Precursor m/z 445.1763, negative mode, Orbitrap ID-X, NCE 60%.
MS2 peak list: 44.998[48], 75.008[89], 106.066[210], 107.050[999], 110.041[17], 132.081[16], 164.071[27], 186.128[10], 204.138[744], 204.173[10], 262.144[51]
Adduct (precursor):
[M+HCOO]-
Neutral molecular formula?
C22H25FN2O4
Suggested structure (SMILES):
Cc1cccc(OCC(=O)NC2CCCC(OC(=O)Nc3ccc(F)cc3)C2)c1
